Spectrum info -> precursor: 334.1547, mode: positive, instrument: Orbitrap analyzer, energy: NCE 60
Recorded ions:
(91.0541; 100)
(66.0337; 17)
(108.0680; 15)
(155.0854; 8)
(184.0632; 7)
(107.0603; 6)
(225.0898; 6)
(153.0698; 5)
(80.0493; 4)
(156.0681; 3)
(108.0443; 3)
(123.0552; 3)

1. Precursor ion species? [M+H]+
2. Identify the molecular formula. C20H19N3O2
3. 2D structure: Cc1ncnc(C(=O)Nc2ccc(OCc3ccccc3)cc2)c1C
